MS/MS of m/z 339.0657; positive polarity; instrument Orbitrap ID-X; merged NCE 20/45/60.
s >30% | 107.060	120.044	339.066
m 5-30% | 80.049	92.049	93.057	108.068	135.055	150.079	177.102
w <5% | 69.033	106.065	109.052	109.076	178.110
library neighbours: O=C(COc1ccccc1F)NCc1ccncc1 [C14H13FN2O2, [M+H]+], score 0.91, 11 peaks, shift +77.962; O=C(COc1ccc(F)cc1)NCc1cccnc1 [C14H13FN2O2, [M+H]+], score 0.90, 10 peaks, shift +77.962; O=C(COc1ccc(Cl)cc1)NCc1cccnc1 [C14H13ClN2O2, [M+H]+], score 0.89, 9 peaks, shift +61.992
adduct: [M+H]+
formula: C16H16Cl2N2O2
smiles: O=C(CCCOc1ccc(Cl)cc1Cl)NCc1ccncc1
name: 4-(2,4-dichlorophenoxy)-N-(pyridin-4-ylmethyl)butanamide
